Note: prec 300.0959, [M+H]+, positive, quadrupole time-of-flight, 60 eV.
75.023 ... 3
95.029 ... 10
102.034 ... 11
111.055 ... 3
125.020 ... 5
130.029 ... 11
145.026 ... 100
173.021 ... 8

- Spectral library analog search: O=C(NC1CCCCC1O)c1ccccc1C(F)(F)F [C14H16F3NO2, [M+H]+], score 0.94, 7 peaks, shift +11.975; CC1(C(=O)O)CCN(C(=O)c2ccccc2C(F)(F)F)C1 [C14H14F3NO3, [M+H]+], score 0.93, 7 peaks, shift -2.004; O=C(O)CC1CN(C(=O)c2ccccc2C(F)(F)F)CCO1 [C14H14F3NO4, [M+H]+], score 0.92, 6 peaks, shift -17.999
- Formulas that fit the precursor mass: C13H12F3N3O2 (+1.5 ppm), C18H15ClFN (+3.1 ppm), C8H15F2N5O3S (+7.5 ppm); 39 CHNOPSFCl formulas within 10 ppm
- What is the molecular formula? C13H12F3N3O2
- Assign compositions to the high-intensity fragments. 145.026 C7H4F3+, 130.029 C8H4NO+, 102.034 C7H4N+
- Candidate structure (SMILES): Cc1noc(CCNC(=O)c2ccccc2C(F)(F)F)n1
